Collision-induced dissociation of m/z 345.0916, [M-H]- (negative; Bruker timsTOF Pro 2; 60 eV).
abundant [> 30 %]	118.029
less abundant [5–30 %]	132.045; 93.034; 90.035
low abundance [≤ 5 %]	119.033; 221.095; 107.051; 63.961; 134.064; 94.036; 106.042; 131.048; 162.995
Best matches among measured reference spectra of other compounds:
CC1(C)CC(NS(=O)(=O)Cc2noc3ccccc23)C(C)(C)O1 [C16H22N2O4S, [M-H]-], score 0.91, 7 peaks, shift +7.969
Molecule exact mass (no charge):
346.0987
What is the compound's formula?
C17H18N2O4S
Identify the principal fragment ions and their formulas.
132.045 C8H6NO-; 118.029 C7H4NO-; 107.051 C7H7O-; 90.035 C6H4N-; 63.961 O2S-
Tentative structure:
COc1ccc(CNS(=O)(=O)Cc2noc3ccccc23)cc1C
